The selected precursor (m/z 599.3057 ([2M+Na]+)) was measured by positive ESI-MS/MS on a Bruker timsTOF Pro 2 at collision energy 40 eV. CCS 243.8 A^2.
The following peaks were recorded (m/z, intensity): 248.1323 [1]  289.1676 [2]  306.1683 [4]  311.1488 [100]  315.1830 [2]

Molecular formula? C15H20N4O2.
